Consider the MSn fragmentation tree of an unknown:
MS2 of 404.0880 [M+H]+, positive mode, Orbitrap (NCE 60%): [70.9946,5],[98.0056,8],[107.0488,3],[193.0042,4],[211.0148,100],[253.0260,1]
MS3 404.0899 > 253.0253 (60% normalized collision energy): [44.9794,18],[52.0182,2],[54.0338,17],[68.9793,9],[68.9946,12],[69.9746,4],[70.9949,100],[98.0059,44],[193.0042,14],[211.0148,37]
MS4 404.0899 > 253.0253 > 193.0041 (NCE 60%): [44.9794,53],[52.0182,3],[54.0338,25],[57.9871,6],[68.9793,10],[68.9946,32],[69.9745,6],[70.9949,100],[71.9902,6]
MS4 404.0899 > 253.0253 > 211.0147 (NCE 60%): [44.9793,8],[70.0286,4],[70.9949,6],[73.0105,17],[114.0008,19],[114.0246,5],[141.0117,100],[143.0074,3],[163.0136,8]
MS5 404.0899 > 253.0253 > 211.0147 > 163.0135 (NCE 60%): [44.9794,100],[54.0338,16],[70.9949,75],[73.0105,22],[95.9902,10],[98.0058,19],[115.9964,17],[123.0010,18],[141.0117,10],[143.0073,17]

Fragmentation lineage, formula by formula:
C16H17F3N3O4S+ -(C8H9NO2)-> C8H8F3N2O2S+ -(C2H4O2)-> C6H4F3N2S+
C16H17F3N3O4S+ -(C8H9NO2)-> C8H8F3N2O2S+ -(C2H2O)-> C6H6F3N2OS+
- Suggest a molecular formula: C16H16F3N3O4S
- Report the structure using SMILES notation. COC(=O)C(NC(=O)COc1ccccc1)(Nc1nc(C)cs1)C(F)(F)F
